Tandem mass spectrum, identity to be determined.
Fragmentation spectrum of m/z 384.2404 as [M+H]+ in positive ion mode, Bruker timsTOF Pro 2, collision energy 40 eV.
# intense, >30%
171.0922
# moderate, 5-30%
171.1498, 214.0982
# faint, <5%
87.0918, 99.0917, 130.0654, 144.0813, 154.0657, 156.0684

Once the [M+H]+ adduct is accounted for, M = 384.2404 - 1.0073 = 383.2331 Da.
At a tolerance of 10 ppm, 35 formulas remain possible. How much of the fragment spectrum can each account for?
C21H29N5O2 +2.6 ppm, 100%
C16H27F2N9 -6.8 ppm, 77%
C26H29N3 -7.9 ppm, 79%
Since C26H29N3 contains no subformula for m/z 171.1498, and C21H29N5O2 yields C9H19N2O+, the latter is preferred.
Fragment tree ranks C21H29N5O2 first (+2.6 ppm, RDBE 10).
Proposed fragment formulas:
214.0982 C12H12N3O+, loss of C9H18N2O
171.1498 C9H19N2O+, loss of C12H11N3O
171.0922 C11H11N2+, loss of C10H19N3O2
99.0917 C5H11N2+, loss of C16H19N3O2
87.0918 C4H11N2+, loss of C17H19N3O2
Give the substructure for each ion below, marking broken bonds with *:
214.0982 *C(=O)NCc1ccccc1-n1ccc(C)n1
171.1498 *N1CCN(C2CCOCC2)CC1
171.0922 *Cc1ccccc1-n1ccc(C)n1
87.0918 *N1CCN(*)CC1
Answer: C21H29N5O2, C1CN(C(=O)NCc2ccccc2-n2ccc(C)n2)CCN1C1CCOCC1
